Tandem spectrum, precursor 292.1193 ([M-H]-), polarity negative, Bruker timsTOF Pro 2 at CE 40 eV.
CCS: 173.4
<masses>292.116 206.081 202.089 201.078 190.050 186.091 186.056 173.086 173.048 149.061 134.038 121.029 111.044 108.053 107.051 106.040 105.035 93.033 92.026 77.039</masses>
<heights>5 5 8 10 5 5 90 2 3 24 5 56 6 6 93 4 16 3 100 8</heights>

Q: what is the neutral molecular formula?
C15H19NO5
Annotated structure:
COc1ccc(C(=O)NC(C)(C(=O)O)C2CC2)c(OC)c1
Identify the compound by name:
2-cyclopropyl-2-[(2,4-dimethoxyphenyl)formamido]propanoic acid
